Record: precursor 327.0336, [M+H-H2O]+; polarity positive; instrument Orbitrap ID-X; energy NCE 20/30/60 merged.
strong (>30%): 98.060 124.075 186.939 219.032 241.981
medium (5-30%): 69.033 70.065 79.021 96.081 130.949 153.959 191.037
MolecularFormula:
C13H17BrN2O4
Structure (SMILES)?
Cc1cc(C(=O)NCC(O)CN2CCCC2=O)oc1Br
